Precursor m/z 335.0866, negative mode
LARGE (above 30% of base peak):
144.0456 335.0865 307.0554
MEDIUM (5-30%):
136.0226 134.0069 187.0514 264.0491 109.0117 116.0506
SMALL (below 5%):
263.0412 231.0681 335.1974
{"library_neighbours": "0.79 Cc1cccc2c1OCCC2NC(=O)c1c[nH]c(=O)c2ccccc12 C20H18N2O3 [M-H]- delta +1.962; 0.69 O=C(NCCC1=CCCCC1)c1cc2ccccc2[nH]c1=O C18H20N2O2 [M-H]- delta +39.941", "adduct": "[M-H]-", "candidate_formulas": "C15H19ClF2O4 (-0.3 ppm), C19H16N2O2S (+1.9 ppm), C11H12N8O5 (+2.4 ppm); 94 CHNOPSFCl formulas within 10 ppm", "formula": "C19H16N2O2S", "fragments": "307.0554 C17H11N2O2S-, 144.0456 C9H6NO-, 136.0226 C7H6NS-", "groups": "amide; thioether; benzene ring; pyridine", "smiles": "O=C(NC1CCSc2ccccc21)c1cc2ccccc2c(=O)[nH]1", "instrument": "Bruker timsTOF Pro 2", "collision_energy": "stepped 20/40/60 eV", "ccs": "184.1"}
